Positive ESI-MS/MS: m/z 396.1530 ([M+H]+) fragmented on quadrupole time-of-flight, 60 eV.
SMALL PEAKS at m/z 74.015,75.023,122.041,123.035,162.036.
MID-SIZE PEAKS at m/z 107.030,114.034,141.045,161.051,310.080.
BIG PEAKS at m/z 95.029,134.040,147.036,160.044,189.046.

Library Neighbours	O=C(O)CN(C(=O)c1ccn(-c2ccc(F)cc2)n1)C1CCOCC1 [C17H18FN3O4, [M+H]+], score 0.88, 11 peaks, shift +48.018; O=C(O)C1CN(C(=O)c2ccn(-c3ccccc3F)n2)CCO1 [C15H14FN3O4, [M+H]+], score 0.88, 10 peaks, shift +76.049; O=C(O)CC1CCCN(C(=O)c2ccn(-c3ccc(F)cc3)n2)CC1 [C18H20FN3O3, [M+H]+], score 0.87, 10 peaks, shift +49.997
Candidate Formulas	C19H20F3N3O3 (+0.1 ppm), C16H21F4N3O4 (-2.8 ppm), C22H19F2N3O2 (+3.0 ppm), C10H26FN5O8S (-7.3 ppm), C15H26ClF4NO4 (-7.4 ppm); 127 CHNOPSFCl formulas within 10 ppm
Formula	C22H19F2N3O2
Fragments	310.080 C17H10F2N3O+, 189.046 C10H6FN2O+, 161.051 C9H6FN2+, 141.045 C9H5N2+, 134.040 C8H5FN+, 114.034 C8H4N+, 107.030 C7H4F+, 95.029 C6H4F+
Groups	amide, benzene ring, aryl fluoride
Smiles	O=C(c1nn(-c2ccc(F)cc2)ccc1=O)N(c1ccc(F)cc1)C1CCCC1
